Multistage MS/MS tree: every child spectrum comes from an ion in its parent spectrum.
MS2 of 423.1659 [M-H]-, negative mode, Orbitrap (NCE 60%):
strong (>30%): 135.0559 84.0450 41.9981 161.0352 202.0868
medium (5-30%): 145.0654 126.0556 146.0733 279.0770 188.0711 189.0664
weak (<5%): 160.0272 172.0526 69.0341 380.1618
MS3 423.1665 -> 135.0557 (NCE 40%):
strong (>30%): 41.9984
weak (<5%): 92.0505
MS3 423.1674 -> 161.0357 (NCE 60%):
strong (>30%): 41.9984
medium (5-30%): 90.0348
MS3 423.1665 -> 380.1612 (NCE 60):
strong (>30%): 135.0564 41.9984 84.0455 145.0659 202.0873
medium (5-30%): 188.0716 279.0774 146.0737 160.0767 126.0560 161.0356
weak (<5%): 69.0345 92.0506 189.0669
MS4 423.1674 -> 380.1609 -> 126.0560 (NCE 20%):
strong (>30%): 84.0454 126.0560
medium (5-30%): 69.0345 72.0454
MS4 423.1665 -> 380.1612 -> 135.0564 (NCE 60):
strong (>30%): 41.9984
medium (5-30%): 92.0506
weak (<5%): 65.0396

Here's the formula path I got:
C22H23N4O5- -(C15H16N2O4)-> C7H7N2O-
C22H23N4O5- -(C14H18N2O3)-> C8H5N2O2-
C22H23N4O5- -(CHNO)-> C21H22N3O4- -(C15H14N2O2)-> C6H8NO2-
C22H23N4O5- -(CHNO)-> C21H22N3O4- -(C14H15NO3)-> C7H7N2O-
Formula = C22H24N4O5
Smiles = COc1ccc(C2C(C(=O)Nc3cccc(C(=O)NC(N)=O)c3)CCC(=O)N2C)cc1
